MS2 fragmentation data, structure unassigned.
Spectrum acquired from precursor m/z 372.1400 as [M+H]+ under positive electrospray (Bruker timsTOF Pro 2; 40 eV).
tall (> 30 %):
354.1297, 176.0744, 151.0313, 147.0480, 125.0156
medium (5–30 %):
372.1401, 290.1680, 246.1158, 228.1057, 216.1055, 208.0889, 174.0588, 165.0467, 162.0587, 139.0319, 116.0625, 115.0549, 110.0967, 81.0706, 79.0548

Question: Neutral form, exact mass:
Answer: 371.1322
Question: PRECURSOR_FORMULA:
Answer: C18H27ClNO3S+
Question: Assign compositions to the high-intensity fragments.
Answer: 354.1297 C18H25ClNO2S+, 151.0313 C9H8Cl+, 125.0156 C7H6Cl+
Question: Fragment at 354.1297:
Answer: C18H25ClNO2S+
Question: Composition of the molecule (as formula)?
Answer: C18H26ClNO3S
Question: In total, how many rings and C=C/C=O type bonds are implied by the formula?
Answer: 6
Question: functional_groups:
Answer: alcohol, tertiary amine, benzene ring, piperidine, aryl chloride
Question: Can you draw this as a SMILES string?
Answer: O=S1(=O)CCC(O)(CN2CCCCC2Cc2cccc(Cl)c2)CC1
